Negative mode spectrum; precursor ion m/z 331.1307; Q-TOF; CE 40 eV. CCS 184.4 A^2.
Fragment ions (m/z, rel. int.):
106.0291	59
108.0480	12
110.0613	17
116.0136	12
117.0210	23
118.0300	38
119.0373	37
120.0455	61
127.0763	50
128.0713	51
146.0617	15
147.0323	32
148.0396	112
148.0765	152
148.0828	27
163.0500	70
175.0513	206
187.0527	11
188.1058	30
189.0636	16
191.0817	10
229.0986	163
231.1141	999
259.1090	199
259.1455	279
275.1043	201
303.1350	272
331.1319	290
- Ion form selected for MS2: [M-H]-
- Which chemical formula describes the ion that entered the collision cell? C17H19N2O5-
- Fragmentation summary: 303.1350 C16H19N2O4-; 259.1455 C15H19N2O2-; 231.1141 C13H15N2O2-
- Formula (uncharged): C17H20N2O5
- RDBE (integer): 9
- 2D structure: CCOC(=O)C1CCCN(C(=O)c2ccc3c(c2)OCC(=O)N3)C1
